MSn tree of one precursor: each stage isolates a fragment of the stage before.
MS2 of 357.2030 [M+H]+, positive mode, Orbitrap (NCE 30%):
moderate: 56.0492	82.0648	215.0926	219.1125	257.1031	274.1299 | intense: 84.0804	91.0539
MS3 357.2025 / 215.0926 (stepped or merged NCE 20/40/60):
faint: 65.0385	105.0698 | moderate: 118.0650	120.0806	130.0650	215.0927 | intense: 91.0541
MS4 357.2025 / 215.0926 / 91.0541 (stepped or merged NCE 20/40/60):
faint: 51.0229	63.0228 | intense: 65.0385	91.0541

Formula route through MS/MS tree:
C18H25N6O2+, minus C7H14N2O gives C11H11N4O+, minus C4H4N4O gives C7H7+
Formula: C18H24N6O2
Name: 3-{N-benzyl-1-[1-(piperidin-4-yl)-1H-1,2,3-triazol-4-yl]formamido}propanamide
Smiles: c1ccc(CN(CCC(N)=O)C(=O)c2cn(C3CCNCC3)nn2)cc1
